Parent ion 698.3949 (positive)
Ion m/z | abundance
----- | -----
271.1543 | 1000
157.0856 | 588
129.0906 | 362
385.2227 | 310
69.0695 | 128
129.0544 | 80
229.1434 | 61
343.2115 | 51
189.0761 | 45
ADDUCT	[M+NH4]+
FORMULA	C32H56O15
CLASS	Depsipeptides
GROUPS	ester, alcohol
SMILES	CCC(C)C(OC(C)=O)C(=O)OC(C(=O)OC(C(=O)OC(C(=O)OCC(O)C(O)C(O)C(O)CO)C(C)CC)C(C)CC)C(C)CC
INSTRUMENT	Orbitrap ID-X
COLLISION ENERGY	NCE 20%
